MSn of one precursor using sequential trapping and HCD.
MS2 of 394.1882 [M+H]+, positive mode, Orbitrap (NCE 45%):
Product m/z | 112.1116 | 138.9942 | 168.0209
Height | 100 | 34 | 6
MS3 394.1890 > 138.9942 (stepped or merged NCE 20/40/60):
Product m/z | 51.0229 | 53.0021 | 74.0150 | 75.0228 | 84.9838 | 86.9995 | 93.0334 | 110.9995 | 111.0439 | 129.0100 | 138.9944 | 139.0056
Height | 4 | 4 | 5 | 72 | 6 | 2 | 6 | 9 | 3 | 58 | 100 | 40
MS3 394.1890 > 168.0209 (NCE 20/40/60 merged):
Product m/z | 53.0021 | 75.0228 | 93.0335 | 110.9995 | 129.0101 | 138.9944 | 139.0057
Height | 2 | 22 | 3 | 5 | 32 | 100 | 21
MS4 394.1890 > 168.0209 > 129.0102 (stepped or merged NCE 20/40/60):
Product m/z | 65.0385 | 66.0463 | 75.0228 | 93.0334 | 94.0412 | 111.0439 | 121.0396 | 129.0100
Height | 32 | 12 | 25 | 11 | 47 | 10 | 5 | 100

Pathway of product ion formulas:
C20H29ClN3O3+ -(C13H25N3O2)-> C7H4ClO+
C20H29ClN3O3+ -(C12H22N2O2)-> C8H7ClNO+ -(C2HN)-> C6H6ClO+
- Deduce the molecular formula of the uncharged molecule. C20H28ClN3O3
- Deduced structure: c1ccc(C(=O)NCC(=O)N2CCC(CCN3CCOCC3)CC2)cc1Cl
